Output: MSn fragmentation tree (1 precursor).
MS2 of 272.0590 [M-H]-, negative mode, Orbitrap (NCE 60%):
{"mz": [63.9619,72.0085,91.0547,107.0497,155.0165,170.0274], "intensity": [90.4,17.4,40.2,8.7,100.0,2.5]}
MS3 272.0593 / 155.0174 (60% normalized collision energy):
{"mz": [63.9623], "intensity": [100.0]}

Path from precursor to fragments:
C11H14NO5S-, minus C4H7NO3 gives C7H7O2S-
- Formula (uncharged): C11H15NO5S
- Putative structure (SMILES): O=C(O)C(NS(=O)(=O)c1ccc(C)cc1)C(C)O
